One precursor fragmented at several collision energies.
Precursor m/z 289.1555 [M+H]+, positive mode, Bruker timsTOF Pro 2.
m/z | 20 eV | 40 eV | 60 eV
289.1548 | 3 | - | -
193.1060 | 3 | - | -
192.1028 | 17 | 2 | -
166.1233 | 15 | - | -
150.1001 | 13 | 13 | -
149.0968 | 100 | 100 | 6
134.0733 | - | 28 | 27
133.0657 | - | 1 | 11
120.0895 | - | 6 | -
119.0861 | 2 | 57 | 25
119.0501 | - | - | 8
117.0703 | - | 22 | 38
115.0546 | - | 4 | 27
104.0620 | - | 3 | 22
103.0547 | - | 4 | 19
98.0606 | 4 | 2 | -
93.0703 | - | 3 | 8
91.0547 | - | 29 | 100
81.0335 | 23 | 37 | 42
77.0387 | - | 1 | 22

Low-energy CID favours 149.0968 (C10H13O+), whereas high-energy CID favours 91.0547 (C7H7+).
- For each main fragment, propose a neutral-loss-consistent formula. 192.1028 C11H14NO2+; 166.1233 C10H16NO+; 149.0968 C10H13O+; 134.0733 C9H10O+; 133.0657 C9H9O+; 119.0861 C9H11+; 117.0703 C9H9+; 115.0546 C9H7+
- Determine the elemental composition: C16H20N2O3
- 2D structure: COc1ccc(C)cc1CCNC(=O)NCc1ccco1
